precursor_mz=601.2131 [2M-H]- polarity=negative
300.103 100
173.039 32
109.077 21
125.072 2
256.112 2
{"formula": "C12H19N3O4S", "smiles": "CC(C)c1nc(S(=O)(=O)N2C(C)CCC2C(=O)O)c[nH]1", "instrument": "Bruker timsTOF Pro 2", "collision_energy": "20/40/60 eV combined", "ccs": "237.8"}
